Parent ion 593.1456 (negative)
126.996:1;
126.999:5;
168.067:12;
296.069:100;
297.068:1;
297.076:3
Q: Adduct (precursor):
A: [2M-H]-
Q: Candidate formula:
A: C14H16ClNO4
Q: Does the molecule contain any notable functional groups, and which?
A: carboxylic acid, amide, benzene ring, aryl chloride
Q: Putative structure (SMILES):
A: O=C(CCCOc1ccccc1Cl)NC1(C(=O)O)CC1
Q: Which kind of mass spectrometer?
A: Bruker timsTOF Pro 2
Q: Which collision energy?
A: 20 eV
Q: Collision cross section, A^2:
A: 234.1
